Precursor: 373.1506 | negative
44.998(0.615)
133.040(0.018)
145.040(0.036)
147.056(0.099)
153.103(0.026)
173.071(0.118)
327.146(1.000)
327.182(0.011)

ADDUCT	[M+HCOO]-
NEUTRAL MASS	328.1535
CANDIDATE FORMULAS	C14H24ClF3N2O (-1.6 ppm), C17H20N4O3 (-3.5 ppm), C9H22ClFN8O2 (-4.4 ppm); 23 CHNOPSFCl formulas within 5 ppm
FORMULA	C17H20N4O3
FRAGMENTS	327.146 C17H19N4O3-; 173.071 C10H9N2O-; 147.056 C8H7N2O-; 145.040 C8H5N2O-
SMILES	O=C1CC(C(=O)N2CCN(C(=O)C3CC3)CC2)c2cccnc2N1
INSTRUMENT	Orbitrap ID-X
COLLISION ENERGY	NCE 20
